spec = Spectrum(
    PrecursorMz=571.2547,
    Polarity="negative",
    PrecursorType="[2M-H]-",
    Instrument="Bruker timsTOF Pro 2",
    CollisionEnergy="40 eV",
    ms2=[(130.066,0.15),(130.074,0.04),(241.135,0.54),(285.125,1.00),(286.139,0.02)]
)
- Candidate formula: C16H18N2O3
- SMILES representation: Cn1c(C(=O)N2CCCC(C(=O)O)C2)cc2ccccc21
